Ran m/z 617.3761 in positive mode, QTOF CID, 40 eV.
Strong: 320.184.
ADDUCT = [2M+Na]+
NEUTRAL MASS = 297.1940
FORMULA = C16H27NO4
FRAGMENTS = 320.184 C16H27NNaO4+
